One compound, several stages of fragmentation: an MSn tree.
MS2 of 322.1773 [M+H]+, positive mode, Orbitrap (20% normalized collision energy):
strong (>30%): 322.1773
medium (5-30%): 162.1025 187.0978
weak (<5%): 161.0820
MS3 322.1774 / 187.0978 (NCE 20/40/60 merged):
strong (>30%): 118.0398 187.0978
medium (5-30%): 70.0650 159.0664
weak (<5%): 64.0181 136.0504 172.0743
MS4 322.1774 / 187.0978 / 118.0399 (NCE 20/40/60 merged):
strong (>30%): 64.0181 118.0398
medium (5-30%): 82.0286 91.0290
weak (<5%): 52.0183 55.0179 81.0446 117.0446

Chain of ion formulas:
C17H20N7+, minus C7H9N3 gives C10H11N4+, minus C4H7N gives C6H4N3+
Q: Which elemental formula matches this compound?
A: C17H19N7
Q: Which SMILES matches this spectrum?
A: c1nc2c(c(N3CCN(c4ncnc5[nH]ccc45)CC3)n1)CCC2
